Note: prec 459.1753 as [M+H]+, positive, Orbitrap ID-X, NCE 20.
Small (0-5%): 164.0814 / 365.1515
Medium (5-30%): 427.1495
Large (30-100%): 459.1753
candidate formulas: C22H21F3N6O2 (+0.5 ppm), C23H26N2O8 (-1.9 ppm), C10H24F5N10O3P (-2.3 ppm); 132 CHNOPSFCl formulas within 5 ppm
formula: C22H21F3N6O2
smiles: FC(F)(F)c1cnc(Nc2cc(OC)ncc2C)nc1Nc1ccc(C)cc1NC(=O)C=C
